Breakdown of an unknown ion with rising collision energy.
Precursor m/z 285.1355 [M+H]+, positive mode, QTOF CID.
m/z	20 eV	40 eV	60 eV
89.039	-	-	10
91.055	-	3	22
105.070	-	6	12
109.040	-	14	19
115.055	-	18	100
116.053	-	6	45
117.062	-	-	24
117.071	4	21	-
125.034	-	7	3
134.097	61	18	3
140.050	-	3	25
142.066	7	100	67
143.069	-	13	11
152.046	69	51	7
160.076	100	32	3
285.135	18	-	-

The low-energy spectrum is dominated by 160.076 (C10H10NO+), the high-energy spectrum by 115.055 (C9H7+).
Fragments	160.076 C10H10NO+, 152.046 C6H6N3O2+, 142.066 C10H8N+, 140.050 C10H6N+, 134.097 C9H12N+, 117.071 C9H9+, 115.055 C9H7+, 109.040 C5H5N2O+
Formula	C15H16N4O2
Smiles	Cn1ccnc(NC(=O)N2CCc3ccccc3C2)c1=O
